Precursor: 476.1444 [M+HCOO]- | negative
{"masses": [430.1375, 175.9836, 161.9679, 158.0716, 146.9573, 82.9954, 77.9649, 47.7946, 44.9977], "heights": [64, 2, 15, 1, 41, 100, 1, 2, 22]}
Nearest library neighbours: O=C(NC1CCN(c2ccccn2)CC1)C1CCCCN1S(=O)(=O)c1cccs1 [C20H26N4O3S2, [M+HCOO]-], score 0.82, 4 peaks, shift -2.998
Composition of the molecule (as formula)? C20H25N5O2S2
Give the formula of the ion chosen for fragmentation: C21H26N5O4S2-
Formula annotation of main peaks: 430.1375 C20H24N5O2S2-, 146.9573 C4H3O2S2-, 82.9954 C4H3S-
So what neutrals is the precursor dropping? CH2O2 (formic acid from the adduct) to 430.1375
Which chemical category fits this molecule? Organoheterocyclic compounds / Pyridines and derivatives
Chemical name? (Chimeric precursor selection)
What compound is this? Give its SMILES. O=S(=O)(c1cccs1)N1CCCC2(C1)Nc1cccnc1N=C2NC1CCCC1
MS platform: Orbitrap ID-X
Collision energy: NCE 15/20/60 merged
